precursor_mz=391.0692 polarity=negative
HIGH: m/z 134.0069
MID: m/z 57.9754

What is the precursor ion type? [M-H]-. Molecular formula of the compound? C20H16N4OS2. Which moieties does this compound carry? amide, thioether, benzene ring, pyrazole, thiazole. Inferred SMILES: Cc1ccccc1-n1nc2c(c1NC(=O)c1nc3ccccc3s1)CSC2. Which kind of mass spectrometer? Orbitrap ID-X. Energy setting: NCE 60.
